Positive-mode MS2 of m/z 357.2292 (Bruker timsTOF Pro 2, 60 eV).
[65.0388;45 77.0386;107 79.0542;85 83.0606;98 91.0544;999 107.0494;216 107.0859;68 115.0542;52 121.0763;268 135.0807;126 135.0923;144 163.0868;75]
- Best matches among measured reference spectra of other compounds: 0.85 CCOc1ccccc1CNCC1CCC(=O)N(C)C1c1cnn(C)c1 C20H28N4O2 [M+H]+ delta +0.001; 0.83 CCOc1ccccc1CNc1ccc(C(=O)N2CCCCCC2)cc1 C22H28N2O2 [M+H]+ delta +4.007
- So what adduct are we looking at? [M+H]+
- What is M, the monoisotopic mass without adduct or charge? 356.2212
- Which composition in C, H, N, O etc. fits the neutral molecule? C20H28N4O2
- Structurally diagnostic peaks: 91.0544 = benzyl/tropylium; 77.0386 = phenyl
- What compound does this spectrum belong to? (5R,6S)-5-({[(2-ethoxyphenyl)methyl]amino}methyl)-1-methyl-6-(1-methyl-1H-imidazol-2-yl)piperidin-2-one
- Top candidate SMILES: CCOc1ccccc1CNCC1CCC(=O)N(C)C1c1nccn1C
